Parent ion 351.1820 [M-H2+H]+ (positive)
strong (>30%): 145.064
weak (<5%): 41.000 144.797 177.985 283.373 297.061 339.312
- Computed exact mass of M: 352.1899
- Top-ranked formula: C20H24N4O2
- Identify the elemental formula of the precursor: C20H23N4O2+
- Write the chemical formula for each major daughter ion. 145.064 C10H9O+; 41.000 C2HO+
- Give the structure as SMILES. COC1CC(c2nc(C3CC3)n[nH]2)N(CC2=Cc3ccccc3OC2)C1
- Instrument: Bruker timsTOF Pro 2
- Which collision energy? 40 eV
- Collision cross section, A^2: 193.3
